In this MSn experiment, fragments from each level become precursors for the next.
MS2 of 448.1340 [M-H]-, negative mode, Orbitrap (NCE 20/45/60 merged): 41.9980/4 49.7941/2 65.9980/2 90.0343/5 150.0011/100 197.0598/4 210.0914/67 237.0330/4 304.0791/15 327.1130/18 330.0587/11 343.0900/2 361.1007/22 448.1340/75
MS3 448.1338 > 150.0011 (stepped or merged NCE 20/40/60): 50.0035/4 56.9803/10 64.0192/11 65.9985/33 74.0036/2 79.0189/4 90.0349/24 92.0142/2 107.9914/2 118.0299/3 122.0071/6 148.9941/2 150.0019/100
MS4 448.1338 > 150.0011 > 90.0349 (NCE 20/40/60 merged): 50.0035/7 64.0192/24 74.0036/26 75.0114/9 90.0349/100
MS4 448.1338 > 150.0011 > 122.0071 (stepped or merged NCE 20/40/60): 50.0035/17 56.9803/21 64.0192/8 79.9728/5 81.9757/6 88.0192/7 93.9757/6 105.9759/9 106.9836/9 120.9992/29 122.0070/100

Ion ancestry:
C24H22N3O4S- -(C17H18N2O3)-> C7H4NOS- -(COS)-> C6H4N-
C24H22N3O4S- -(C17H18N2O3)-> C7H4NOS- -(CO)-> C6H4NS-
FORMULA	C24H23N3O4S
SMILES	C(=O)(Nc1sc2c(c1C(=O)NC)CCN(C(=O)OC)C2)c1ccc(-c2ccccc2)cc1
